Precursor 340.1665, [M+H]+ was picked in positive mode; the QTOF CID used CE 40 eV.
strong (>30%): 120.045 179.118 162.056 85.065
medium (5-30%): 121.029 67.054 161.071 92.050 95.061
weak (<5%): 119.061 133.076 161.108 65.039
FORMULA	C19H21N3O3
GROUPS	amide, benzene ring, pyridine
SMILES	CC(=O)Nc1ccc(C(=O)N(CC2CCCO2)c2ccncc2)cc1
NAME	4-acetamido-N-[(oxolan-2-yl)methyl]-N-(pyridin-4-yl)benzamide
